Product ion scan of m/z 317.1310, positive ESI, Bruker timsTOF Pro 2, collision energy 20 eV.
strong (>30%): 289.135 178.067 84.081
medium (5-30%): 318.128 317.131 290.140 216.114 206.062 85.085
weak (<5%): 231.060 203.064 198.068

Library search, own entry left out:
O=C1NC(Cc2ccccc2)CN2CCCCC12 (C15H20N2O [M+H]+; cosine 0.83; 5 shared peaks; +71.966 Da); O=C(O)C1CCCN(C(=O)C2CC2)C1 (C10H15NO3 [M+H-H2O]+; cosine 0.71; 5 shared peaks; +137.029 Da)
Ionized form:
[M+H-H2O]+
Elemental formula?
C17H19FN2O4
MS2 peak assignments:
289.135 C16H18FN2O2+; 178.067 C10H9FNO+; 84.081 C5H10N+
Proposed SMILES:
CC(C(=O)O)N(C(=O)C1CCN(c2ccc(F)cc2)C1=O)C1CC1
